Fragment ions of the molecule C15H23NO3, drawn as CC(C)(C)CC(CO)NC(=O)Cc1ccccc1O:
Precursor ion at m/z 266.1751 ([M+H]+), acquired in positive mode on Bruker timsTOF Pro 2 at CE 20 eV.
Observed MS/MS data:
(97.1023; 126) = C7H13+
(107.0502; 335) = C7H7O+
(114.1284; 183) = C7H16N+
(132.1391; 999) = C7H18NO+
(135.0453; 35) = C8H7O2+
(152.0718; 40) = C8H10NO2+
(248.1655; 59) = C15H22NO2+
(266.1760; 542) = C15H24NO3+
